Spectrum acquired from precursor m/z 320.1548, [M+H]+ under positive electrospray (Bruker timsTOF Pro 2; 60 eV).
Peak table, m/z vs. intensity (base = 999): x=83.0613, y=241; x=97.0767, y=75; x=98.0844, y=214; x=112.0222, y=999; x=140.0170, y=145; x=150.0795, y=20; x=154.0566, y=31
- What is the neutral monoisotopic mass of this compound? 319.1467
- What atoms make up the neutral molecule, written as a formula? C15H21N5OS
- Detected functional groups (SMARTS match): amide; tertiary amine; piperazine; imidazole; thiazole
- Compound: 4-(2-ethyl-1,3-thiazole-5-carbonyl)-1-methyl-2-(1-methyl-1H-imidazol-2-yl)piperazine
- Structure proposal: CCc1ncc(C(=O)N2CCN(C)C(c3nccn3C)C2)s1
